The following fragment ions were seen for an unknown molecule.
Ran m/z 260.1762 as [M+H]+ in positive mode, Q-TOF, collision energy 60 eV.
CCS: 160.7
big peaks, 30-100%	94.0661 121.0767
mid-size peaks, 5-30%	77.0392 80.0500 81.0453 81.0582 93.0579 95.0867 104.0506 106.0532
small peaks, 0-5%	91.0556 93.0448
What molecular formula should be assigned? C15H21N3O. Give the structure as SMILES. O=C(NCCC1=CCCC1)C1CCc2cn[nH]c2C1.
